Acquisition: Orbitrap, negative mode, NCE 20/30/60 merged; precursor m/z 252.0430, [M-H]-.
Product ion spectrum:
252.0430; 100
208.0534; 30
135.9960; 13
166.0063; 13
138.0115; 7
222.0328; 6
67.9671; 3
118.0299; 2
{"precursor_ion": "C12H11ClNO3-", "fragments": "222.0328 C11H9ClNO2-; 208.0534 C11H11ClNO-; 166.0063 C8H5ClNO-; 138.0115 C7H5ClN-; 135.9960 C7H3ClN-", "formula": "C12H12ClNO3", "rdbe": "7", "groups": "carboxylic acid; lactam; benzene ring; aryl chloride", "smiles": "O=C(O)C1CC(=O)N(Cc2ccc(Cl)cc2)C1"}
